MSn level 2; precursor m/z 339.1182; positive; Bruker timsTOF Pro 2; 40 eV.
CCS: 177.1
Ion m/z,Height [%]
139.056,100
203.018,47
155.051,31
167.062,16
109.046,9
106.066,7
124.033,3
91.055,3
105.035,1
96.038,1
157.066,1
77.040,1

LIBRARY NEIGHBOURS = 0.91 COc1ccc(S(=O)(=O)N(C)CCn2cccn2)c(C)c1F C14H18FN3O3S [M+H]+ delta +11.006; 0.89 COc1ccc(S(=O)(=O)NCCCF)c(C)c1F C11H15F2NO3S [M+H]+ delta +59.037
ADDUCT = [M+H]+
NEUTRAL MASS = 338.1100
CANDIDATE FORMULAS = C16H19FN2O3S (+2.6 ppm), C14H21F2O5P (+4.3 ppm), C11H19F5N2O2S (+6.5 ppm), C9H22ClF2N4O3P (+6.8 ppm), C11H22N4O4S2 (+7.9 ppm); 80 CHNOPSFCl formulas within 10 ppm
FORMULA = C16H19FN2O3S
DIAGNOSTIC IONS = 109.046 = fluorobenzyl
RDBE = 8
SMILES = COc1ccc(S(=O)(=O)N(C)CCc2ccncc2)c(C)c1F
